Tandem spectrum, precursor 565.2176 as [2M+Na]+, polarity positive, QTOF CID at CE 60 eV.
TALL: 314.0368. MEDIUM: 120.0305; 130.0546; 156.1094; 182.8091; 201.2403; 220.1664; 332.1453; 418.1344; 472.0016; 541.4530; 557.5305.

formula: C12H15F2N3O2
smiles: C1(C(F)F)CC1C(=O)NCc1cc2n(n1)CCCO2
